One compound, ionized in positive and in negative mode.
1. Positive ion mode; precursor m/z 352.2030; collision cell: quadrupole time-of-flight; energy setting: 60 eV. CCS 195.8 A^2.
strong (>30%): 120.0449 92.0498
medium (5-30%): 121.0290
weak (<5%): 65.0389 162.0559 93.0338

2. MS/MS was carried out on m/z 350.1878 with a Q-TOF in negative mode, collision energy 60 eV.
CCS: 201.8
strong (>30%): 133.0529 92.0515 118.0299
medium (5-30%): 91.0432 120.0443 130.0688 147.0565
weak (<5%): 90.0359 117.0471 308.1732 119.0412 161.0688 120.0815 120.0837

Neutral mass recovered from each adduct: 351.1957 from 352.2030 as [M+H]+, 351.1951 from 350.1878 as [M-H]-.
{"formula": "C21H25N3O2", "fragments": "from the [M+H]+ precursor, 120.0449 C7H6NO+; 92.0498 C6H6N+", "smiles": "CC(=O)Nc1ccc(C(=O)N2CCN(c3cccc(C)c3C)CC2)cc1", "name": "N-{4-[4-(2,3-dimethylphenyl)piperazine-1-carbonyl]phenyl}acetamide"}
